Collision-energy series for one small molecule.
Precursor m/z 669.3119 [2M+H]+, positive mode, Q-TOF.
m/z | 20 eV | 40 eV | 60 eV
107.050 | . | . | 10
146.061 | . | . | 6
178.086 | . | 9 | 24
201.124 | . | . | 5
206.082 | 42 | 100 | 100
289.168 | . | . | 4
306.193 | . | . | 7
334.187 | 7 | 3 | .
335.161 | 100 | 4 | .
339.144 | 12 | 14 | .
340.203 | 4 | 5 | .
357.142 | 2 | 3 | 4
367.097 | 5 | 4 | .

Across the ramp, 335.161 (C17H23N2O5+) is the base peak at the low end and 206.082 (C11H12NO3+) at the high end.
Fragments	335.161 C17H23N2O5+; 206.082 C11H12NO3+; 178.086 C10H12NO2+; 107.050 C7H7O+
Formula	C17H22N2O5
Smiles	Oc1ccc(CC(=O)N(C)CC(=O)N2CCCC(C(=O)O)C2)cc1
